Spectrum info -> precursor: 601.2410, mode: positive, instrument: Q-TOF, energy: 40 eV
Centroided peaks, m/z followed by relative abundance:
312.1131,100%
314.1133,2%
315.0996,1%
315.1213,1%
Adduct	[2M+Na]+
Formula	C15H19N3OS
